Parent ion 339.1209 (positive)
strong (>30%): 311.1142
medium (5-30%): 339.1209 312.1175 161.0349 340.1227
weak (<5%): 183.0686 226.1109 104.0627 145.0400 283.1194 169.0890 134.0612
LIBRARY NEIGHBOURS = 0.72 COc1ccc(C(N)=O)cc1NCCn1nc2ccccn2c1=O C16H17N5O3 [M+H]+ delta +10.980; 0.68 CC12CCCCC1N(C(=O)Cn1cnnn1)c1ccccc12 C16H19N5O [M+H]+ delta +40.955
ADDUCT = [M+H]+
FORMULA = C16H14N6O3
SMILES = O=C(NCCc1cccc([N+](=O)[O-])c1)c1cncc(-n2ccnn2)c1
NAME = N-[2-(3-nitrophenyl)ethyl]-5-(1H-1,2,3-triazol-1-yl)pyridine-3-carboxamide
INSTRUMENT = Bruker timsTOF Pro 2
COLLISION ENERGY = 20 eV
CCS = 177.4
